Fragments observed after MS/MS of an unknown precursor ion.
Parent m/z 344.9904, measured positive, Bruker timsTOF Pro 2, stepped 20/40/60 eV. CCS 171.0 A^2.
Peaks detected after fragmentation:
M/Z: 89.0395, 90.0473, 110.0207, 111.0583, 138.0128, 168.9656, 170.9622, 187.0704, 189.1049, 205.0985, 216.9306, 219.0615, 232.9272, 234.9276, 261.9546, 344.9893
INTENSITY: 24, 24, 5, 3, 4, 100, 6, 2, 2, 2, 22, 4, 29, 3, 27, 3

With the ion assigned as [M+H]+, the free molecule has mass 344.9904 - 1.0073 = 343.9831.
Elemental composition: C12H13BrN2O3S, +0.3 ppm, RDBE 7.
Peak-by-peak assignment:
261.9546 C8H9BrNO2S+, loss of C4H5NO
219.0615 C11H11N2OS+, loss of CH3BrO2
168.9656 C7H6Br+, loss of C5H8N2O3S
90.0473 C7H6+, loss of C5H8BrN2O3S
89.0395 C7H5+, loss of C5H9BrN2O3S
The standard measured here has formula C12H13BrN2O3S and structure C#CCNC(=O)CNS(=O)(=O)c1ccc(Br)cc1C.
